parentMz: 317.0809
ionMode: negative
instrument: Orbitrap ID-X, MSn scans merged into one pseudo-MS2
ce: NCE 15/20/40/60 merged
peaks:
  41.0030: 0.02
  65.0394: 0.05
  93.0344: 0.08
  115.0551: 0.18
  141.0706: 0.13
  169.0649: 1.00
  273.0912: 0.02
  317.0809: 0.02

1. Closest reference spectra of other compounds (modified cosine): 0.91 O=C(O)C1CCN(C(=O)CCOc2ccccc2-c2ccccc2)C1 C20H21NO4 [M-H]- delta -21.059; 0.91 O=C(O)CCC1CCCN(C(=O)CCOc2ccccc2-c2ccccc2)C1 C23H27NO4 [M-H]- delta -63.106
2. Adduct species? [M-H]-
3. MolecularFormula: C20H14O4
4. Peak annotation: 169.0649 C12H9O-; 141.0706 C11H9-; 93.0344 C6H5O-; 65.0394 C5H5-
5. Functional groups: carboxylic acid; ketone; phenol; benzene ring
6. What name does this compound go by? Fendizoic acid
7. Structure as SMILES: O=C(O)c1ccccc1C(=O)c1ccc(O)c(-c2ccccc2)c1
